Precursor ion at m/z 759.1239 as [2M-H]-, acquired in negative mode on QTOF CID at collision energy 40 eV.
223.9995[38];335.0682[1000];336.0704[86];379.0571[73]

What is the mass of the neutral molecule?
380.0654
Suggest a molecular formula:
C14H15F3N2O5S
Q: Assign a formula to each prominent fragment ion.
335.0682 C13H14F3N2O3S-
Proposed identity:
4-{[(2-methyl-5-oxopyrrolidin-2-yl)methyl]sulfamoyl}-2-(trifluoromethyl)benzoic acid
Best-matching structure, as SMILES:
CC1(CNS(=O)(=O)c2ccc(C(=O)O)c(C(F)(F)F)c2)CCC(=O)N1
